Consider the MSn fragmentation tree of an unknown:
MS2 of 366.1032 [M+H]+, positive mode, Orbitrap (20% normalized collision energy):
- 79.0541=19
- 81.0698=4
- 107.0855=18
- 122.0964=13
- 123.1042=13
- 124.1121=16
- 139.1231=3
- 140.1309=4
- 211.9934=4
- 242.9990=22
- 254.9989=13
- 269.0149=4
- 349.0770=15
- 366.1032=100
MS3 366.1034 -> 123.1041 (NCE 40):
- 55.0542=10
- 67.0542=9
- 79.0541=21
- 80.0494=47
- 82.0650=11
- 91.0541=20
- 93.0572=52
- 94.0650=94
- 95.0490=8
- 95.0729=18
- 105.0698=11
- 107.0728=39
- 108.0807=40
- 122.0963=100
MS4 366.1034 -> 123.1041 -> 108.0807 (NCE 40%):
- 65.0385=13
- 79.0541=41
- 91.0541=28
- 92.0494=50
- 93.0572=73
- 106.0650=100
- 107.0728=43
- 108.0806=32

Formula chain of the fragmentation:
C17H21ClN3O2S+ -(C9H8ClN2O2S)-> C8H13N+ -(CH3)-> C7H10N+
1. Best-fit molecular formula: C17H20ClN3O2S
2. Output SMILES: Clc1ccnc2c(S(=O)(=O)N3CC(CN)CC34CCC4)cccc12
